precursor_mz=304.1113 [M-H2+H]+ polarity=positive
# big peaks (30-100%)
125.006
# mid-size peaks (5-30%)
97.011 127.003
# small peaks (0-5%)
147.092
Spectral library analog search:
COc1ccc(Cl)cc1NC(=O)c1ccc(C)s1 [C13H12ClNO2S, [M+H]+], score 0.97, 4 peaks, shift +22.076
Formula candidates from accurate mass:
C15H19N3O2S (-0.4 ppm), C13H13F2N7 (-1.2 ppm), C10H22F2NO5P (-2.3 ppm), C12H17F6NO (-5.8 ppm); 39 CHNOPSFCl formulas within 10 ppm
Formula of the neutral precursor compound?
C15H19N3O2S
Inferred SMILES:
Cc1cscc1C(=O)NC1CCOC1c1cnn(C)c1C
MS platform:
Bruker timsTOF Pro 2
Energy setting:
40 eV
CCS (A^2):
168.7
